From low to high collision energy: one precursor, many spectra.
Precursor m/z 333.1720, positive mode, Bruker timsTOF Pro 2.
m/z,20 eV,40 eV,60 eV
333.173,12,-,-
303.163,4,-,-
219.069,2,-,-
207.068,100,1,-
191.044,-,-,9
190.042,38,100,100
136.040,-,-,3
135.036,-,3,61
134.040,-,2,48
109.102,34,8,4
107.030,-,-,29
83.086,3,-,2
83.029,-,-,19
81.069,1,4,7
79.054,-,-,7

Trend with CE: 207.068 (C9H8FN4O+) dominant early, 190.042 (C9H5FN3O+) dominant late.
ADDUCT: [M+H]+
FRAGMENTS: 207.068 C9H8FN4O+, 190.042 C9H5FN3O+, 109.102 C8H13+
FORMULA: C17H21FN4O2
SMILES: c1(F)ccc(-n2ncc(C(=O)NC(C3CC3)C(C)(C)CO)n2)cc1
